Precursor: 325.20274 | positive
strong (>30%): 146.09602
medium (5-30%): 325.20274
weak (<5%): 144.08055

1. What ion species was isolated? [M+H]+
2. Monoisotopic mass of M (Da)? 324.1950
3. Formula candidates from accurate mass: C19H24N4O (+1.4 ppm), C19H32S2 (+2.8 ppm), C17H29N2O2P (-3.7 ppm), C9H25FN10S (-4.2 ppm); 12 CHNOPSFCl formulas within 5 ppm
4. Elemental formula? C19H24N4O
5. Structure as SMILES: CN1Cc2ccccc2C(NC(=O)c2ccnn2C2CCCC2)C1
6. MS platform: Orbitrap ID-X
7. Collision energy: NCE 20%
